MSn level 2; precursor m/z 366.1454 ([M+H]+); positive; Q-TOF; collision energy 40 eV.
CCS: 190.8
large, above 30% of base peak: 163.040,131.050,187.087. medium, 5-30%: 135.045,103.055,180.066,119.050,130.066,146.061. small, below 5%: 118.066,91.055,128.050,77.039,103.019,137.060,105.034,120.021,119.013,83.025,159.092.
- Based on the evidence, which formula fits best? C20H19N3O4
- Resolved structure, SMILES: COC(=O)c1cccc(C(=O)NC(Cc2nc(C)no2)c2ccccc2)c1
- What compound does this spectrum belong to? methyl 3-{[2-(3-methyl-1,2,4-oxadiazol-5-yl)-1-phenylethyl]carbamoyl}benzoate
